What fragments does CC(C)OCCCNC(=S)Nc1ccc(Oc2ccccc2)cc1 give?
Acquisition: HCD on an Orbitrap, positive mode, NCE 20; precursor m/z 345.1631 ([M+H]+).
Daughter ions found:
Tall: [285.1055 [C16H17N2OS+],118.1225 [C6H16NO+]]
Medium: [345.1628 [C19H25N2O2S+],186.0912 [C12H12NO+],118.0319 [C4H8NOS+],76.0755 [C3H10NO+],58.0650 [C3H8N+]]
Short: [303.1160 [C16H19N2O2S+],160.0789 [C7H14NOS+],90.0370 [C3H8NS+]]
